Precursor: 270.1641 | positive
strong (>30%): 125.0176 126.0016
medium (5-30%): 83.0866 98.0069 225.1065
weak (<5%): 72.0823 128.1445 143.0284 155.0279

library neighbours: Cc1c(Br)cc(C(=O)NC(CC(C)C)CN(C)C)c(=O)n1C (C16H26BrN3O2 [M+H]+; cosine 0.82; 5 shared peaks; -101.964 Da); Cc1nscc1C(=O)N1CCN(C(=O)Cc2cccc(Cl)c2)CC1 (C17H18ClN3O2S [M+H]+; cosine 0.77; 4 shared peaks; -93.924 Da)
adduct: [M+H]+
formula: C13H23N3OS
fragments: 225.1065 C11H17N2OS+, 126.0016 C5H4NOS+, 125.0176 C5H5N2S+, 98.0069 C4H4NS+, 83.0866 C6H11+
neutral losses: C2H7N (dimethylamine or ethylamine) to 225.1065
smiles: CCC(C)C(CN(C)C)NC(=O)c1cc(C)sn1
name: N-[(2S,3S)-1-(dimethylamino)-3-methylpentan-2-yl]-5-methyl-1,2-thiazole-3-carboxamide
instrument: Bruker timsTOF Pro 2
collision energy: 40 eV
ccs: 166.4
